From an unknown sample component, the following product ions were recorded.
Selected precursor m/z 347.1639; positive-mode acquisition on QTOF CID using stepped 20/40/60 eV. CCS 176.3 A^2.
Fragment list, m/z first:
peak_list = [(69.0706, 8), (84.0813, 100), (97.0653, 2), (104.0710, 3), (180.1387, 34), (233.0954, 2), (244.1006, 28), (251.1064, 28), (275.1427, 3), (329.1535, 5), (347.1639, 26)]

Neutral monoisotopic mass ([M+H]+): 347.1639 - 1.0073 = 346.1566 Da
Accurate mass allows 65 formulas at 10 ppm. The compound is C15H26N2O5S (+1.1 ppm, 4 rings plus double bonds).
Identify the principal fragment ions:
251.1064 C9H19N2O4S+, loss of C6H8O
244.1006 C11H18NO3S+, loss of C4H9NO2
180.1387 C11H18NO+, loss of C4H9NO4S
84.0813 C5H10N+, loss of C10H17NO5S; tetrahydropyridinium (piperidine type)
69.0706 C5H9+, loss of C10H18N2O5S
Likely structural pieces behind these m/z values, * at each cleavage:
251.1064 *N1CCCC(S(=O)(=O)N(C)CCC(=O)O)C1
244.1006 *S(=O)(=O)C1CCCN(C(=O)C2CCCC2)C1
180.1387 *C1CCCN(C(=O)C2CCCC2)C1
84.0813 *C1CCCN(*)C1
The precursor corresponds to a C15H26N2O5S species with structure O=C(C1CCCC1)N1CCCC(S(=O)(=O)N(C)CCC(=O)O)C1.
Configuration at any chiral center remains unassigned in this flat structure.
